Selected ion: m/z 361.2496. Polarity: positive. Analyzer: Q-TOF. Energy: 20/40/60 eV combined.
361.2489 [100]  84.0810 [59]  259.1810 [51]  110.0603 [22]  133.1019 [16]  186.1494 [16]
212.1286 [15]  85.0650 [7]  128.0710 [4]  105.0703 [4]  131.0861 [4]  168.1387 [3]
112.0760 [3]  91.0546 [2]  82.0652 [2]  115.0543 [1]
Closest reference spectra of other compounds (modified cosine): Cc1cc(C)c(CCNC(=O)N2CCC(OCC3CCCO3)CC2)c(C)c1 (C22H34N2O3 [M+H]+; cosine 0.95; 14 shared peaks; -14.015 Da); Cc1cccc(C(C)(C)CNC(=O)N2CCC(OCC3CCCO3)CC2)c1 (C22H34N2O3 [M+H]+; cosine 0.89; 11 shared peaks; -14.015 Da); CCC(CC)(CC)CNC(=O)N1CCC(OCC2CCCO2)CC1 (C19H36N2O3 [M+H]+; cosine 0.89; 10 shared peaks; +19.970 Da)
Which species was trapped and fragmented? [M+H]+
What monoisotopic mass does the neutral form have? 360.2413
Which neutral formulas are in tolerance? C21H32N2O3 (+2.9 ppm), C15H33N6O2P (+5.7 ppm), C16H30F2N6O (-7.2 ppm); 20 CHNOPSFCl formulas within 10 ppm
Which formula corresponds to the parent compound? C21H32N2O3
Formula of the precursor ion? C21H33N2O3+
Any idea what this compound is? N-[2-(2,6-dimethylphenyl)ethyl]-4-[(oxolan-2-yl)methoxy]piperidine-1-carboxamide
Connectivity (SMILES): Cc1cccc(C)c1CCNC(=O)N1CCC(OCC2CCCO2)CC1
